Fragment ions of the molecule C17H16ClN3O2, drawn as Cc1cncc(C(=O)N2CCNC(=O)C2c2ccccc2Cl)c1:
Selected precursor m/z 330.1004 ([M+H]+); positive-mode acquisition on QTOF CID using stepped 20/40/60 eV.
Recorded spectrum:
strong (>30%): 92.0498 [C6H6N+] 120.0450 [C7H6NO+] 163.0875 [C9H11N2O+] 330.1010 [C17H17ClN3O2+]
medium (5-30%): 65.0387 94.0647 [C6H8N+] 122.0603 [C7H8NO+] 125.0154 [C7H6Cl+] 140.0266 [C7H7ClN+] 149.0716 [C8H9N2O+] 302.1056 [C16H17ClN3O+]
weak (<5%): 103.0542 139.0314 166.0425 [C9H9ClN+] 259.0641 [C14H12ClN2O+]
